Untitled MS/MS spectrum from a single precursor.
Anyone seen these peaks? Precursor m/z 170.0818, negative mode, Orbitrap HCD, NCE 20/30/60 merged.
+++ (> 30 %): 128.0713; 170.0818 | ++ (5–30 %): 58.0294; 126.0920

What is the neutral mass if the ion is [M-H]-? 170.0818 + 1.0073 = 171.0891 Da.
The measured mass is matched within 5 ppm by C8H13NO3 alone (-2.7 ppm, RDBE 3).
Given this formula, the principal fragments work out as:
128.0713 C6H10NO2-, loss of ketene (C2H2O)
126.0920 C7H12NO-, loss of carbon dioxide (CO2)
58.0294 C2H4NO-, loss of C6H8O2
Confirmed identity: 1-acetamidocyclopentane-1-carboxylic acid, C8H13NO3, CC(=O)NC1(C(=O)O)CCCC1
